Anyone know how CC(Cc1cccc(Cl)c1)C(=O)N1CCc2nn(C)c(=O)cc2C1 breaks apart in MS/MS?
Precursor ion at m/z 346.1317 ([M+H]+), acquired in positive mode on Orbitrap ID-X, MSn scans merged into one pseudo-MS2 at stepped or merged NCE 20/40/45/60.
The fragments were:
# LARGE (over 30%)
125.015,163.074,164.082,166.098,346.132
# MEDIUM (5 to 30%)
63.023,65.039,89.039,90.046,99.000,119.085,120.056,120.089,148.051,165.090
